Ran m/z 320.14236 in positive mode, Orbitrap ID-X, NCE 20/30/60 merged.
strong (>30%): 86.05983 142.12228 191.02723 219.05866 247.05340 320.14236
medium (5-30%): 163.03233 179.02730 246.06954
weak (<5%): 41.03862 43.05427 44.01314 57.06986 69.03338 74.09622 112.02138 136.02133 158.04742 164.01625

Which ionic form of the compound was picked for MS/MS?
[M+H]+
exact_mass_neutral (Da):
319.1354
Which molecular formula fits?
C16H21N3O2S
Can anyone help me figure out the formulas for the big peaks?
247.05340 C12H11N2O2S+, 246.06954 C12H12N3OS+, 219.05866 C11H11N2OS+, 191.02723 C9H7N2OS+, 179.02730 C8H7N2OS+, 163.03233 C8H7N2S+, 142.12228 C8H16NO+, 86.05983 C4H8NO+
Functional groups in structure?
amide; thiophene
Can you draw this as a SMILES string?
c1cc(-c2cccs2)nn(CCCC(=O)NC(C)CC)c1=O
